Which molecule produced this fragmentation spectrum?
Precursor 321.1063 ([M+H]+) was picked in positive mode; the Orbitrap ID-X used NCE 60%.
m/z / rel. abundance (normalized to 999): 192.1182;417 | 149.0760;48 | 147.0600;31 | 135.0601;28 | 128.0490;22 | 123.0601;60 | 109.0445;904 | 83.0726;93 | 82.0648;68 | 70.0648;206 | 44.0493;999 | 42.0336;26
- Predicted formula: C16H17FN2O2S
- What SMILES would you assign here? O=C(O)c1csc(CN2CCCC2Cc2ccc(F)cc2)n1
